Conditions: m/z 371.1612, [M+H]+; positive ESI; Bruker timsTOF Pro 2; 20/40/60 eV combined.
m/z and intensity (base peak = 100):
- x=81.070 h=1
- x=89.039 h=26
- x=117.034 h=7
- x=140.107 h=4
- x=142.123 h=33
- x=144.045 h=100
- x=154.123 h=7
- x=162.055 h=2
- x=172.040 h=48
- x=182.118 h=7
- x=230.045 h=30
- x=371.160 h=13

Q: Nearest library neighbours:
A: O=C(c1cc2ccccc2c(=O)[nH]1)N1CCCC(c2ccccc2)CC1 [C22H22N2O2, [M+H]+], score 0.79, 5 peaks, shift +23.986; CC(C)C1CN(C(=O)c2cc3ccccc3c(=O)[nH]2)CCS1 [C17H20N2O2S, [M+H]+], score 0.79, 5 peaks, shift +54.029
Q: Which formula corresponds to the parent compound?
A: C20H22N2O5
Q: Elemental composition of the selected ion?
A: C20H23N2O5+
Q: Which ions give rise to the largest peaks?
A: 172.040 C10H6NO2+; 144.045 C9H6NO+; 142.123 C8H16NO+
Q: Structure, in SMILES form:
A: O=C(OCC(=O)N1CCOC2CCCCC21)c1cc2ccccc2c(=O)[nH]1
